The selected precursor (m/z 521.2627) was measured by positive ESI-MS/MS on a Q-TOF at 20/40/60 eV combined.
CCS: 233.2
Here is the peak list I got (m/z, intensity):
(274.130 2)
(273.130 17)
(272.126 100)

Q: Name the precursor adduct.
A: [2M+Na]+
Q: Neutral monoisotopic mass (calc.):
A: 249.1365
Q: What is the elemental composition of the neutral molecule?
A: C14H19NO3
